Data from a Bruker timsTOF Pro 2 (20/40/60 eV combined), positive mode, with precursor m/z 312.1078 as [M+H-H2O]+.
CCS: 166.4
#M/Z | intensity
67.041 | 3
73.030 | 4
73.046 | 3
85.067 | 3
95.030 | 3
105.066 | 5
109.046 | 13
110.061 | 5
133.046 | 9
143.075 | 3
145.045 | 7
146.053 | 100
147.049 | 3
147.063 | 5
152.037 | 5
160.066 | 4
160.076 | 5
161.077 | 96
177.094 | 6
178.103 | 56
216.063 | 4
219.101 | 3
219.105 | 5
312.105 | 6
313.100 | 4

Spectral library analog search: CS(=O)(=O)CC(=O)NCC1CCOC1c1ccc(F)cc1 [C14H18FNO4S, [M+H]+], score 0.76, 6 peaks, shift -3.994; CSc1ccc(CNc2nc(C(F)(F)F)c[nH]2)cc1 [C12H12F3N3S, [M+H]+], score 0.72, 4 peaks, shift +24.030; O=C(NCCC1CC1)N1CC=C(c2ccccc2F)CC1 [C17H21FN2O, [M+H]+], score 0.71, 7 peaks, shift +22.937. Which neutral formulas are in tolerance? C9H24N5O2PS2 (+0.6 ppm), C17H22Cl2FN (-0.7 ppm), C15H20FNO4S (+4.2 ppm); 53 CHNOPSFCl formulas within 10 ppm. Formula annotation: C15H20FNO4S. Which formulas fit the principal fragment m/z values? 178.103 C11H13FN+, 161.077 C11H10F+, 160.076 C10H10NO+, 152.037 C4H10NO3S+, 146.053 C10H7F+, 145.045 C10H6F+, 133.046 C9H6F+, 109.046 C7H6F+. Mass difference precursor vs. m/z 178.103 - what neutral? C4H6O3S. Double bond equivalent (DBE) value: 6. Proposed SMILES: CCS(=O)(=O)CC(=O)NCC1CCOC1c1ccc(F)cc1.
